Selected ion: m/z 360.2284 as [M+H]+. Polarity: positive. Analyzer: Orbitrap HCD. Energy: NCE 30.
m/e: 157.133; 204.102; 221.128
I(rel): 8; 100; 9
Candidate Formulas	C20H29N3O3 (+0.6 ppm), C18H31F2N3S (+1.2 ppm), C10H30FN9O2S (-4.4 ppm); 17 CHNOPSFCl formulas within 5 ppm
Formula	C20H29N3O3
Fragments	221.128 C12H17N2O2+; 204.102 C12H14NO2+; 157.133 C8H17N2O+
Groups	lactam, urea, benzene ring
Smiles	CCOc1ccc(N2CC(NC(=O)NC3CCCCC3C)CC2=O)cc1
